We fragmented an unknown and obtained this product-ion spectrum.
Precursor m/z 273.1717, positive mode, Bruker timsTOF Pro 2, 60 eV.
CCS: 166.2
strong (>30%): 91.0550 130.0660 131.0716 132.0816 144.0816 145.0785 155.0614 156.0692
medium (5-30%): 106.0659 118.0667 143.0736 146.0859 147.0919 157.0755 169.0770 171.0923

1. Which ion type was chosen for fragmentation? [M+H]+
2. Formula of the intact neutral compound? C15H20N4O
3. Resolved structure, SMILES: CCC(Nc1cc(C)n(-c2ccc(C)cc2)n1)C(N)=O
4. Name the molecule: 2-{[5-methyl-1-(4-methylphenyl)-1H-pyrazol-3-yl]amino}butanamide
